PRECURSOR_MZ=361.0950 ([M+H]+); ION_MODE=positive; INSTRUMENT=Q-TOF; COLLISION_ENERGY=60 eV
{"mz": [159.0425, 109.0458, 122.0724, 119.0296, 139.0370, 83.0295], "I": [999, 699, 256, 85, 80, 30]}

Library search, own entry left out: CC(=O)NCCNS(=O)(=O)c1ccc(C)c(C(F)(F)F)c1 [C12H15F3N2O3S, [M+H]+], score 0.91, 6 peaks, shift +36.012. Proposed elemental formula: C14H15F3N4O2S. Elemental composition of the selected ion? C14H16F3N4O2S+. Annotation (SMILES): O=S(=O)(Cc1ccccc1C(F)(F)F)NC1CCCn2ncnc21.
